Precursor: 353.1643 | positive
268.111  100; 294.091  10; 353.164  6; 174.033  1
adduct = [M+H]+
formula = C16H24N4O3S
fragments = 294.091 C13H16N3O3S+; 268.111 C12H18N3O2S+
rdbe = 7
class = Monoterpenoids
smiles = CC(C)NC(=O)NS(=O)(=O)c1cnccc1NC1CC2CCC1C2
instrument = Orbitrap ID-X
collision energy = 20% (normalized)
